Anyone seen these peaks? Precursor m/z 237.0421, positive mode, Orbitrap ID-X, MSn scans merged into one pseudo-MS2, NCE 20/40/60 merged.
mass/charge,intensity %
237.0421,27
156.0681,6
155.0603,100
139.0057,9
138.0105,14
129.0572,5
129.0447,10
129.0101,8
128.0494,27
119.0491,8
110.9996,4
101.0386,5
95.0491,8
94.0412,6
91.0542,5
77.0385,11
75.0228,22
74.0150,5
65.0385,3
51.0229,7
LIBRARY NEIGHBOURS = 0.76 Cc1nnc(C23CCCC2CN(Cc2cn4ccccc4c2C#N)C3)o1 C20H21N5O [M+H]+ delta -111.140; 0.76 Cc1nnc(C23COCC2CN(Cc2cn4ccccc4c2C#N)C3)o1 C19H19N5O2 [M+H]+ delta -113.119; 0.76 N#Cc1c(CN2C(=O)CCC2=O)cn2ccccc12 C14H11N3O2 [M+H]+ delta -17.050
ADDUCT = [M+H]+
CANDIDATE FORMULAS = C11H9ClN2O2 (-1.8 ppm), C7H7F3N4S (+2.0 ppm), C8H12O6S (-2.7 ppm); 11 CHNOPSFCl formulas within 5 ppm
FORMULA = C11H9ClN2O2
FRAGMENTS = 156.0681 C10H8N2+; 155.0603 C10H7N2+; 77.0385 C6H5+; 75.0228 C6H3+; 74.0150 C6H2+
RDBE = 8
NAME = 1-(2-chlorophenyl)-4-methyl-1H-pyrazole-3-carboxylic acid
SMILES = O=C(O)c1nn(-c2ccccc2Cl)cc1C
